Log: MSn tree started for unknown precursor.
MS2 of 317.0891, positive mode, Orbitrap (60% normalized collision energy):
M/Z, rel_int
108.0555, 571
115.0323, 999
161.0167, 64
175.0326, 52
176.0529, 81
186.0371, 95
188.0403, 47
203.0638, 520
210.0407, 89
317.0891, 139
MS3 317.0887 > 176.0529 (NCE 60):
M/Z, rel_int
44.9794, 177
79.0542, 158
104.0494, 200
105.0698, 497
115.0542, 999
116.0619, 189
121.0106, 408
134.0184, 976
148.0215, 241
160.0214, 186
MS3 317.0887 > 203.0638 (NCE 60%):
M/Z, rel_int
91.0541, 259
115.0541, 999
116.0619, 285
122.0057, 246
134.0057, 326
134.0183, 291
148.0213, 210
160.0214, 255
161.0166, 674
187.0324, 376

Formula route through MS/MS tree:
C15H17N4S2+ -(C4H6N2S)-> C11H11N2S+
- Which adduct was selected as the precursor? [M+H]+
- Formula: C15H16N4S2
- Deduced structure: Cn1ccnc1Sc1ncnc2sc3c(c12)CCCCC3
